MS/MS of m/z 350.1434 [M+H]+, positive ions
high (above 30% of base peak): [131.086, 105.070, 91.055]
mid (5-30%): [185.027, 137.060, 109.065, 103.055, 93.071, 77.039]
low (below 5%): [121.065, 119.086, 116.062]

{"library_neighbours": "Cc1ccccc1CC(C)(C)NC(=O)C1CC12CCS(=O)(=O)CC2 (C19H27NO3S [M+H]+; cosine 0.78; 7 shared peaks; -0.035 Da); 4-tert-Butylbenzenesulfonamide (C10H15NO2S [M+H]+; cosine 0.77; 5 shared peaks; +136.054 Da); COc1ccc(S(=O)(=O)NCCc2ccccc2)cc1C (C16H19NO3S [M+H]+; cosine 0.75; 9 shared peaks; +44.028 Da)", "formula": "C18H23NO4S", "precursor_ion": "C18H24NO4S+", "groups": "alcohol, methoxy, sulfonamide, benzene ring", "smiles": "COc1ccc(C)cc1S(=O)(=O)NC(CO)Cc1ccccc1C", "instrument": "Bruker timsTOF Pro 2", "collision_energy": "40 eV", "ccs": "174.8"}
